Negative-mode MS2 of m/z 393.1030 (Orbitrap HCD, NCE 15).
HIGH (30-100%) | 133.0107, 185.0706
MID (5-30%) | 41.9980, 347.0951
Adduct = [M+HCOO]-
Formula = C19H16N4OS
Class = Indoles and derivatives / Indoles
Smiles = c1ccccc1-c1nnsc1C(=O)NCCc1c[nH]c2ccccc12
Name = EiM08-12314
